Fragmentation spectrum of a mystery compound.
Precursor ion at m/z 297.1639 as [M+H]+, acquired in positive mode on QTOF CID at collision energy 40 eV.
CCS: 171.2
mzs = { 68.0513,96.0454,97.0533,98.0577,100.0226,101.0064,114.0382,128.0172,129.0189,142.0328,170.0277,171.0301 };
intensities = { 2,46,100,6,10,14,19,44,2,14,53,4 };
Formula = C15H24N2O2S
Smiles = Cc1cc(CSCC(=O)NC2CCCCCCC2)on1
